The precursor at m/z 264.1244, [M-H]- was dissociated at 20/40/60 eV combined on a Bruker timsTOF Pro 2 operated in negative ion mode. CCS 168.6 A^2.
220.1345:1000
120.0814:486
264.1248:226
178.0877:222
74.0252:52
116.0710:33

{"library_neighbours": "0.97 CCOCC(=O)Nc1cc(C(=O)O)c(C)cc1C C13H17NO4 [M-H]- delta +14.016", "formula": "C14H19NO4", "fragments": "220.1345 C13H18NO2-; 178.0877 C10H12NO2-; 120.0814 C8H10N-; 116.0710 C5H10NO2-; 74.0252 C2H4NO2-", "neutral_losses": "CO2 (carbon dioxide) to 220.1345", "smiles": "Cc1cc(C)c(C(=O)O)cc1NC(=O)COC(C)C", "name": "2,4-dimethyl-5-[2-(propan-2-yloxy)acetamido]benzoic acid"}
